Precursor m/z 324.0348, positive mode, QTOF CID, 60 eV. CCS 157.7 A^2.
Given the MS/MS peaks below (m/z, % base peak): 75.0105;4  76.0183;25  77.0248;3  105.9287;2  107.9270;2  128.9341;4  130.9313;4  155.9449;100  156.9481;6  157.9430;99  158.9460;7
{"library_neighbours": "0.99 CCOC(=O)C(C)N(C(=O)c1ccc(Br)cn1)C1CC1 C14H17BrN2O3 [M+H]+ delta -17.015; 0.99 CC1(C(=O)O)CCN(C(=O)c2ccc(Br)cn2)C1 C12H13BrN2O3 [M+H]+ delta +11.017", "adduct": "[M+H]+", "formula": "C13H14BrN3O2", "precursor_ion": "C13H15BrN3O2+", "fragments": "155.9449 C5H3BrN+; 76.0183 C5H2N+; 75.0105 C5HN+", "smiles": "O=C(c1ccc(Br)cn1)N1CCN2C(=O)CCC2C1"}
